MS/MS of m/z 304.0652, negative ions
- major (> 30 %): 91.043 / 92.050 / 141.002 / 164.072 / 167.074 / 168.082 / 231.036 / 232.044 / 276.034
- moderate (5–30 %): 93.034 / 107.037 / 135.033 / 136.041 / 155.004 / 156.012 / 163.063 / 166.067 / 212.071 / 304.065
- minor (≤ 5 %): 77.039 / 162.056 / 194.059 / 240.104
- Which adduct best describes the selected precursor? [M-H]-
- Suggest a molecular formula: C15H15NO4S
- Ion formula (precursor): C15H14NO4S-
- What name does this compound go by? ethyl 3-benzenesulfonamidobenzoate
- Annotation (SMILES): c1ccc(NS(=O)(=O)c2ccccc2)cc1C(=O)OCC
- Instrument: Bruker timsTOF Pro 2
- Which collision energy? 40 eV
- Collision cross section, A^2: 171.1
